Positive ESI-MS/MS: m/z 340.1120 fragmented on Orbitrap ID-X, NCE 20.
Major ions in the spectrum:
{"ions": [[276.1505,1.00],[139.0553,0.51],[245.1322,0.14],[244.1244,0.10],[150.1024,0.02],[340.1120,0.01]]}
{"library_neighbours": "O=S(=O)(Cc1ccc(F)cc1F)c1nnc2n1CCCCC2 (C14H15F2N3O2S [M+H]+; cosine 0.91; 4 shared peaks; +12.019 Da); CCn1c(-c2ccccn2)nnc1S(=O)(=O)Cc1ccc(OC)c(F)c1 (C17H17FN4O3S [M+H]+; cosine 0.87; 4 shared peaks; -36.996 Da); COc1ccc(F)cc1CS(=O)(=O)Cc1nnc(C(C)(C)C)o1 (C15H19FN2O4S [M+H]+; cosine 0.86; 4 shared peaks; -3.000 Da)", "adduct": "[M+H]+", "neutral_mass": "339.1053", "formula": "C15H18FN3O3S", "rdbe": "8", "smiles": "COc1ccc(CS(=O)(=O)c2nnc3n2CCCCC3)cc1F", "name": "3-[(3-fluoro-4-methoxyphenyl)methanesulfonyl]-5H,6H,7H,8H,9H-[1,2,4]triazolo[4,3-a]azepine"}
